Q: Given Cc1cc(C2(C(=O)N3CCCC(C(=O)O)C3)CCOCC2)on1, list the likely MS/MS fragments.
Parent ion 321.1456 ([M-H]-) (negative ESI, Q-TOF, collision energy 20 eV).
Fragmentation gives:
Low (≤ 5 %): 81.022 [C4H3NO-], 125.060 [C7H9O2-]
Mid (5–30 %): 277.154 [C15H21N2O3-], 136.078 [C8H10NO-]
High (> 30 %): 321.144 [C16H21N2O5-], 166.088 [C9H12NO2-]
Collision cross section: 183.4
